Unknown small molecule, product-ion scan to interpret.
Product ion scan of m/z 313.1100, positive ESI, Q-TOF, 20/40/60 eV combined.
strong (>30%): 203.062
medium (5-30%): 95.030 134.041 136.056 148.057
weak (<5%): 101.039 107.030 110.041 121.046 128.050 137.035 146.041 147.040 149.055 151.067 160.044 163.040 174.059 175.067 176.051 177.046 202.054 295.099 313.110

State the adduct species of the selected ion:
[M+H]+
Mass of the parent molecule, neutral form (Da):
312.1023
Annotate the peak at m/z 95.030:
C6H4F+
Which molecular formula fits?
C16H13FN4O2
How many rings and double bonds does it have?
12
What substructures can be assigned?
amide, benzene ring, pyridine, pyrazole, aryl fluoride
Molecular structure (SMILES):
Cc1c(C(=O)Nc2cccnc2O)cnn1-c1ccc(F)cc1
